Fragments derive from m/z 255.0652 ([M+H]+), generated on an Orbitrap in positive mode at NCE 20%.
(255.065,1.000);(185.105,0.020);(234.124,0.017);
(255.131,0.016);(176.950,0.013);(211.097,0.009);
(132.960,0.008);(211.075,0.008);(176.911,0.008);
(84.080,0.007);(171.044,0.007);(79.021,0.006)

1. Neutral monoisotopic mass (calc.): 254.0579
2. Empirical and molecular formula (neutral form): C15H10O4
